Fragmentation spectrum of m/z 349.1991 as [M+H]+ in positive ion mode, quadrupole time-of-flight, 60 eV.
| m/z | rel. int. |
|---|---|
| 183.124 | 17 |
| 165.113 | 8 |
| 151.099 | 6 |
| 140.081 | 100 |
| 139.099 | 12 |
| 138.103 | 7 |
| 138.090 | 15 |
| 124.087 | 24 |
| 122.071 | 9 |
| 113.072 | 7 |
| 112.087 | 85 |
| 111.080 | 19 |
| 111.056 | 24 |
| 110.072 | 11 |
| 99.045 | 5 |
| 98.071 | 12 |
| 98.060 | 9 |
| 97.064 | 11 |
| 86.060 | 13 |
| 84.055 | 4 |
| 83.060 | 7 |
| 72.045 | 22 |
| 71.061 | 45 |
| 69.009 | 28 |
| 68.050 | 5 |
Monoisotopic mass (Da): 348.1910. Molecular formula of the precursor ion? C16H25N6O3+. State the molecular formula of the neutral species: C16H24N6O3. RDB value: 8. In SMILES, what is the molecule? CCc1n[nH]c(C2CN(C(=O)CCCc3nc(CC)no3)CCO2)n1.
